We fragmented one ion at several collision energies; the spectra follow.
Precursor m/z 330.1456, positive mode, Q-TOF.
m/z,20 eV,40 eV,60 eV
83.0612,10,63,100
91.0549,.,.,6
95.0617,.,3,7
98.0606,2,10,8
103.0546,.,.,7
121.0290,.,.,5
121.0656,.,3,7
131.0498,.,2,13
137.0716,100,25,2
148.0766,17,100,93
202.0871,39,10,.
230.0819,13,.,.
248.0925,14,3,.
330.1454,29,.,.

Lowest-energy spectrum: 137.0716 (C7H9N2O+) on top. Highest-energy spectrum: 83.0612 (C4H7N2+) on top.
Question: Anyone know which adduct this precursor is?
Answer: [M+H]+
Question: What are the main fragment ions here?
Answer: 248.0925 C13H14NO4+, 230.0819 C13H12NO3+, 202.0871 C12H12NO2+, 148.0766 C9H10NO+, 137.0716 C7H9N2O+, 131.0498 C9H7O+, 98.0606 C5H8NO+, 83.0612 C4H7N2+
Question: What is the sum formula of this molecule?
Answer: C17H19N3O4
Question: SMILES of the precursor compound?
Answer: Cc1cnn(CCC(=O)N2CCOc3ccccc3C2C(=O)O)c1
Question: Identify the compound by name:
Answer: 4-[3-(4-methyl-1H-pyrazol-1-yl)propanoyl]-2,3,4,5-tetrahydro-1,4-benzoxazepine-5-carboxylic acid
